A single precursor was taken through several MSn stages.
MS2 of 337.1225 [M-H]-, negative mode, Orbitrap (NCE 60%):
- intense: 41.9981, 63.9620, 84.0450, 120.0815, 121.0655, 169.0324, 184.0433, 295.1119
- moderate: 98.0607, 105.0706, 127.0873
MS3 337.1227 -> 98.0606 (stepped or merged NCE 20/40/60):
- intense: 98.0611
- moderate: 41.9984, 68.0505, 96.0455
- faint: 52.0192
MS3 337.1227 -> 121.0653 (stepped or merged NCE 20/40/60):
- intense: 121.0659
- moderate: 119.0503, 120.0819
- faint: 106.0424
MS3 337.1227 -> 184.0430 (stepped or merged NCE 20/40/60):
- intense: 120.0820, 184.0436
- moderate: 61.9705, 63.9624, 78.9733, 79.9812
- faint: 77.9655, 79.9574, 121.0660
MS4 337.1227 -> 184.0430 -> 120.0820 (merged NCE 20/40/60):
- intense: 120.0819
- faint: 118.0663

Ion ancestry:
C16H21N2O4S- -(C11H13NO3S)-> C5H8NO-
C16H21N2O4S- -(C8H11NO2)-> C8H10NO2S- -(O2S)-> C8H10N-
1. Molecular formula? C16H22N2O4S
2. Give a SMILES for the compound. CC(=O)N1CCCC(C(=O)NS(=O)(=O)c2ccc(C)c(C)c2)C1
